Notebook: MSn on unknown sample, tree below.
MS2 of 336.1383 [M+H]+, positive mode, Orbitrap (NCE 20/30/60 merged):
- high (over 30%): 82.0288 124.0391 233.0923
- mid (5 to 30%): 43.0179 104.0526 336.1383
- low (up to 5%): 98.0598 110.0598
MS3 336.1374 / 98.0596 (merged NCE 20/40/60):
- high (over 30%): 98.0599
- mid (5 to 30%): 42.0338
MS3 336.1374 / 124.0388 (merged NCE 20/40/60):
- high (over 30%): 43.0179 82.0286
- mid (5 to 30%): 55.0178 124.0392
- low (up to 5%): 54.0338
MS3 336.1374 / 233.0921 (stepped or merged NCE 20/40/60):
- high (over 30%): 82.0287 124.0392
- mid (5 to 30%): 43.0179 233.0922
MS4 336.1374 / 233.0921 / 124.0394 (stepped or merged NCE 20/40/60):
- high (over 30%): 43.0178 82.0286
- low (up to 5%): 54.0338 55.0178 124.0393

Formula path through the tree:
C16H22N3O3S+, minus C11H14N2O2S gives C5H8NO+
C16H22N3O3S+, minus C10H16N2OS gives C6H6NO2+
C16H22N3O3S+, minus C4H9NS gives C12H13N2O3+, minus C6H7NO gives C6H6NO2+
1. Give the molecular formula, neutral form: C16H21N3O3S
2. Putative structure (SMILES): Cc1noc(C)c1C(=O)NCC(c1ccoc1)N1CCSCC1
